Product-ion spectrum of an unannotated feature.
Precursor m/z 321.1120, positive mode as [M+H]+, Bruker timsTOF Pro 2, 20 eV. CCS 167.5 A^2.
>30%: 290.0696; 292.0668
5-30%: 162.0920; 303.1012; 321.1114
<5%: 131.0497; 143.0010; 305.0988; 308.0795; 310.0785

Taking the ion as [M+H]+, the neutral mass is 321.1120 - 1.0073 = 320.1047 Da.
Candidates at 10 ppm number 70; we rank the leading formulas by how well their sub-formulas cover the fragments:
C8H19F2N4O5P -4.3 ppm, 77%
C10H14F2N6O4 +0.8 ppm, 75%
C15H17ClN4O2 +2.2 ppm, 75%
C13H16N6O2S -2.6 ppm, 75%
No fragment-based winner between C15H17ClN4O2 and C8H19F2N4O5P; C15H17ClN4O2 is assigned (+2.2 ppm, RDBE 9).
Which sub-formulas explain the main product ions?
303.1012 C15H16ClN4O+, loss of water (H2O)
290.0696 C14H13ClN3O2+, loss of methylamine (CH5N)
162.0920 C10H12NO+, loss of C5H6ClN3O
Substructures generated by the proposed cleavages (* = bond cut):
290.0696 *C(=O)c1cccc(CCNC(=O)c2nn(C)cc2Cl)c1
162.0920 *CCc1cccc(C(=O)NC)c1
Output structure CNC(=O)c1cccc(CCNC(=O)c2nn(C)cc2Cl)c1, formula C15H17ClN4O2.
